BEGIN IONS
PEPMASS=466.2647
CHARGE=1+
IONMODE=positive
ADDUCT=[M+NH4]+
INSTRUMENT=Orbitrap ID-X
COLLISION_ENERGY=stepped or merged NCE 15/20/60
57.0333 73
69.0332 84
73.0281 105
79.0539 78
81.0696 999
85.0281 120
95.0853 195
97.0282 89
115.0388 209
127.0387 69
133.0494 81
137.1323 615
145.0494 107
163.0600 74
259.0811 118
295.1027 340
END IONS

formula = C21H36O10
groups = alcohol; glycoside; prenyl
smiles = C=CC(C)(CCC=C(C)C)OC1OC(COC2OCC(O)C(O)C2O)C(O)C(O)C1O
name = (R)-Linalyl beta-vicianoside
